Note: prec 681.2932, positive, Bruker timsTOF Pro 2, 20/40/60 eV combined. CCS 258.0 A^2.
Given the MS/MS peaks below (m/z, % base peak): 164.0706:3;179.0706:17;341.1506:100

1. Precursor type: [2M+H]+
2. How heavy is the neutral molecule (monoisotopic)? 340.1423
3. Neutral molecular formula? C19H20N2O4
4. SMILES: COc1ccc(C(=O)Nc2ccc3c(c2)CCNC3=O)c(C)c1OC
